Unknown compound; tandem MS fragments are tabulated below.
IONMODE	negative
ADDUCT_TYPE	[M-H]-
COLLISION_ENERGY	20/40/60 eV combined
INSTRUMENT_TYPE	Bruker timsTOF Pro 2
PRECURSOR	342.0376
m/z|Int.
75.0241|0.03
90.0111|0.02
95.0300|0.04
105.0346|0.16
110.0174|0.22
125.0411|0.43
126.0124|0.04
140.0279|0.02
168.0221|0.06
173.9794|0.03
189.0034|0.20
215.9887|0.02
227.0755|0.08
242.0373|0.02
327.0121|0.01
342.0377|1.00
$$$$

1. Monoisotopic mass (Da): 343.0445
2. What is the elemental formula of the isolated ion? C15H14ClFNO3S-
3. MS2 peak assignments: 189.0034 C7H6FO3S-, 125.0411 C7H6FO-, 105.0346 C7H5O-, 95.0300 C6H4F-, 75.0241 C6H3-
4. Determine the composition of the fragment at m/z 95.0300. C6H4F-
5. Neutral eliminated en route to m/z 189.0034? C8H8ClN
6. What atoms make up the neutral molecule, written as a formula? C15H15ClFNO3S
7. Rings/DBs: 8
8. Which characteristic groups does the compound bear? methoxy; aniline nitrogen; sulfonamide; benzene ring; aryl fluoride; aryl chloride
9. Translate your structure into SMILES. COc1ccc(S(=O)(=O)Nc2c(C)cc(Cl)cc2C)c(F)c1
10. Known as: N-(4-chloro-2,6-dimethylphenyl)-2-fluoro-4-methoxybenzene-1-sulfonamide
